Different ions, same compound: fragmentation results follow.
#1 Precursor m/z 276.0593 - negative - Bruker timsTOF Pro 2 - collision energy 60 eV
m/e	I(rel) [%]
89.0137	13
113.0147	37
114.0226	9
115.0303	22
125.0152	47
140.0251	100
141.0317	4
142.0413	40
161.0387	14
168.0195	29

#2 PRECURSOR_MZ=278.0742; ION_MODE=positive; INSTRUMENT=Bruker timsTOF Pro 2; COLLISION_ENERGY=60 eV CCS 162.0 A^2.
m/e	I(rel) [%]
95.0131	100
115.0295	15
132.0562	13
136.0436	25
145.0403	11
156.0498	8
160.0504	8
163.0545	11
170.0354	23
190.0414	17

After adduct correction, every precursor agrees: 277.0666 from 276.0593 as [M-H]-; 277.0669 from 278.0742 as [M+H]+.
Question: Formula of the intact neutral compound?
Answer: C13H9F2N3O2
Question: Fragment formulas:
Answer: from the [M-H]- precursor, 168.0195 C9H2N3O-, 142.0413 C8H4N3-, 140.0251 C8H2N3-, 115.0303 C7H3N2-, 113.0147 C7HN2-
Question: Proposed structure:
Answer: O=C(Nc1ccc2[nH]c(C(F)F)nc2c1)c1ccco1
Question: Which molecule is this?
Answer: N-[2-(difluoromethyl)-1H-1,3-benzodiazol-5-yl]furan-2-carboxamide
